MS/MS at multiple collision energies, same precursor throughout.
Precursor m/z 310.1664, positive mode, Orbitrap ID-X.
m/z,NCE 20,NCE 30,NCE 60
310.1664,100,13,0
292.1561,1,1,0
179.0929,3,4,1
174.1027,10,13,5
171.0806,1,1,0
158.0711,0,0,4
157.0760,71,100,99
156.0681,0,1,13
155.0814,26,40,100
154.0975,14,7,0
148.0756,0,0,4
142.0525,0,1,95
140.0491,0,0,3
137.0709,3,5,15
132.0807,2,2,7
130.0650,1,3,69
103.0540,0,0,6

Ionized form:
[M+H]+
Major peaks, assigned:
174.1027 C10H12N3+; 157.0760 C10H9N2+; 156.0681 C10H8N2+; 154.0975 C7H12N3O+; 142.0525 C9H6N2+; 137.0709 C7H9N2O+; 130.0650 C9H8N+
Which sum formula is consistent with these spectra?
C17H19N5O
Elucidated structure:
Cc1[nH]c2ccccc2c1C=NNC(=O)c1cc(C(C)C)[nH]n1
